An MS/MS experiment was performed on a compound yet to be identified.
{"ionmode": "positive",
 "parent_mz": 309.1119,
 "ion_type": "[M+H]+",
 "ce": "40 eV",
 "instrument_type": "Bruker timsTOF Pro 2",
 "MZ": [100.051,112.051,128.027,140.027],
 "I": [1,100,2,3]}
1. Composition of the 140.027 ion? C7H7ClN+
2. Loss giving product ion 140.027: C7H11N3O2
3. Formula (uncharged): C14H17ClN4O2
4. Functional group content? amide; benzene ring; aryl chloride
5. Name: N-(4-chlorophenyl)-2-(4-methyl-5-oxo-4,5-dihydro-1H-1,2,4-triazol-1-yl)-N-(propan-2-yl)acetamide
6. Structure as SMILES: CC(C)N(C(=O)Cn1ncn(C)c1=O)c1ccc(Cl)cc1
